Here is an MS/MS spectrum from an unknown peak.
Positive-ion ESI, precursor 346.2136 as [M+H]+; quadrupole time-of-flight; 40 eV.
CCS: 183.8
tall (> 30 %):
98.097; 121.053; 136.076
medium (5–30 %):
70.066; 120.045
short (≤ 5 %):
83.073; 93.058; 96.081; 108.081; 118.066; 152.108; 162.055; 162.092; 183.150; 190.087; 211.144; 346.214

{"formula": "C19H27N3O3", "smiles": "O(C)c1ccccc1N1CC(C(=O)N(C)C2CCN(C)CC2)CC1=O"}
